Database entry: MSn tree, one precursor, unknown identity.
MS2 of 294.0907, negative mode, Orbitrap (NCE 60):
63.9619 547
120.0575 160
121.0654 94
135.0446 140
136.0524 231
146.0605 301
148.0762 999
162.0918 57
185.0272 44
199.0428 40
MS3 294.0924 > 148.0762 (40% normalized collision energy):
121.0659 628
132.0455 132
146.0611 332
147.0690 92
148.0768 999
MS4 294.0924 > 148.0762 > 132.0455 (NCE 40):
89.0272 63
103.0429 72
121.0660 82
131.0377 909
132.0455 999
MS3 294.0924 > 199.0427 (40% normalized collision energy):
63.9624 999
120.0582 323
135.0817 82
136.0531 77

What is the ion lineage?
C13H16N3O3S- -(C4H5N3)-> C9H11O3S-
1. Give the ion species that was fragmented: [M-H]-
2. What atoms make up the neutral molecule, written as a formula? C13H17N3O3S
3. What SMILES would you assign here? COc1cc(C)c(S(=O)(=O)Nc2cn[nH]c2C)cc1C
